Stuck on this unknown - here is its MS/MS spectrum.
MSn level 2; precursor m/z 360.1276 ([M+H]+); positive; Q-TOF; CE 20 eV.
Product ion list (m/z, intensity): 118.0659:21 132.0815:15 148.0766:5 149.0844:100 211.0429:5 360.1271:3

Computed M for [M+H]+: 360.1276 - 1.0073 = 359.1203
formula_candidates=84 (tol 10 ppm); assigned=C19H21NO4S; error=+3.3 ppm; rdbe=10
Annotated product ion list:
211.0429 C10H11O3S+, loss of C9H11NO
149.0844 C9H11NO+, loss of C10H11O3S
148.0766 C9H10NO+, loss of C10H12O3S
132.0815 C9H10N+, loss of C10H12O4S
118.0659 C8H8N+, loss of C11H14O4S
Fragments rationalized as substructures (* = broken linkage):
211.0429 *S(=O)(=O)c1ccc2c(c1)CC(C)(C)O2
149.0844 *N1CC(CO)c2ccccc21
148.0766 *N1CC(CO)c2ccccc21
132.0815 *CC1CN(*)c2ccccc21
Note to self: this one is CC1(C)Cc2cc(S(=O)(=O)N3CC(CO)c4ccccc43)ccc2O1, C19H21NO4S.
